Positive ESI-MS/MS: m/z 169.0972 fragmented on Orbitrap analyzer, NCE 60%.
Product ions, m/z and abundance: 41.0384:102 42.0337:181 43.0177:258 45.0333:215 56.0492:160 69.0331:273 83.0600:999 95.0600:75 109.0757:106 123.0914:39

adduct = [M+H]+
fragments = 109.0757 C6H9N2+, 83.0600 C4H7N2+, 69.0331 C4H5O+, 45.0333 C2H5O+, 43.0177 C2H3O+
formula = C8H12N2O2
rdbe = 4
groups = carboxylic acid, pyrazole
smiles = Cc1ccn(CC(C)C(=O)O)n1
